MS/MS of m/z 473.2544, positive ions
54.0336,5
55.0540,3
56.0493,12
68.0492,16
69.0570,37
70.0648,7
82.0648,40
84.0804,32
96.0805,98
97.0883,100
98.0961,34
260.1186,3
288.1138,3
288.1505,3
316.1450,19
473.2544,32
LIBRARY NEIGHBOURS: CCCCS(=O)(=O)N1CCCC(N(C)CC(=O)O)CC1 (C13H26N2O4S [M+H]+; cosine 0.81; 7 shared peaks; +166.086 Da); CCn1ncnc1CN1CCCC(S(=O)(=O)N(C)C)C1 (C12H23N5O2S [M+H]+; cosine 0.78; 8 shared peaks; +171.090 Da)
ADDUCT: [M+H]+
FORMULA: C28H32N4O3
PRECURSOR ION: C28H33N4O3+
FRAGMENTS: 97.0883 C6H11N+; 96.0805 C6H10N+; 82.0648 C5H8N+
CLASS: Benzenoids > Phenol ethers
NAME: Pacritinib
SMILES: C1=CCOCc2cc(ccc2OCCN2CCCC2)Nc2nccc(n2)-c2cccc(c2)COC1
INSTRUMENT: Orbitrap ID-X
COLLISION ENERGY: NCE 20/45/60 merged
